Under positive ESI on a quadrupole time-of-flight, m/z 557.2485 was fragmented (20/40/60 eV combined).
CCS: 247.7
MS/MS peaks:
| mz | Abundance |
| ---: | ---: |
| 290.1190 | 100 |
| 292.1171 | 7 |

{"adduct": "[2M+Na]+", "formula": "C14H21NO2S", "rdbe": "5"}
